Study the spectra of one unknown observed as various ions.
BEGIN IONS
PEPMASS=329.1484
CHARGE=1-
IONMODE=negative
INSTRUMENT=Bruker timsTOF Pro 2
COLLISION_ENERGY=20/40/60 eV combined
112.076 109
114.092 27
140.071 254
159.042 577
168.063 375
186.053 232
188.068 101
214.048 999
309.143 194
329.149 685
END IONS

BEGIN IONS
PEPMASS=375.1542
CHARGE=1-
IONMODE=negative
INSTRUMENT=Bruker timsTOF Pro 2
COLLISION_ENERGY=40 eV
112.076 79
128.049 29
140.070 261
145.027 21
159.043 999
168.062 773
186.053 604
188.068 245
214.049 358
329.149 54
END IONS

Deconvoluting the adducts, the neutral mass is 330.1557 from 329.1484 as [M-H]-, 330.1560 from 375.1542 as [M+HCOO]-.
{"formula": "C16H21F3N2O2", "fragments": "from the [M-H]- precursor, 214.048 C10H7F3NO-, 186.053 C9H7F3N-, 168.063 C9H8F2N-, 159.042 C8H6F3-, 140.071 C7H10NO2-", "smiles": "Cc1cc(C(F)(F)F)ccc1CNC(=O)NC1CCC(CO)C1"}
